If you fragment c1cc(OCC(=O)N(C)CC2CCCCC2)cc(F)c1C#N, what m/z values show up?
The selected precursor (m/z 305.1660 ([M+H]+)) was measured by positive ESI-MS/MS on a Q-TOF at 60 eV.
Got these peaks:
m/e RA
74.060 22
79.055 14
81.070 43
95.029 15
100.018 11
102.034 10
120.025 47
122.040 19
138.035 31
148.031 23
150.034 14
154.123 100
CCS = 181.9
